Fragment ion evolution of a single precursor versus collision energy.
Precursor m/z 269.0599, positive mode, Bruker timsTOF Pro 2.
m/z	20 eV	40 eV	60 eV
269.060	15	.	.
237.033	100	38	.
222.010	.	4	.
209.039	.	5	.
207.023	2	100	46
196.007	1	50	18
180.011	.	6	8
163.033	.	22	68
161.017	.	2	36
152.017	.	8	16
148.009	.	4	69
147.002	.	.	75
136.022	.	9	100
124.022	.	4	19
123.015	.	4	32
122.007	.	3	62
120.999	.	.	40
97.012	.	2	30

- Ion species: [M+H]+
- Which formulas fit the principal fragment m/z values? 237.033 C10H9N2O3S+, 207.023 C9H7N2O2S+, 163.033 C8H7N2S+, 161.017 C8H5N2S+, 148.009 C7H4N2S+, 147.002 C7H3N2S+
- Molecular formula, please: C11H12N2O4S
- Identify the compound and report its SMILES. COCc1nc(OC)c2c(C)c(C(=O)O)sc2n1
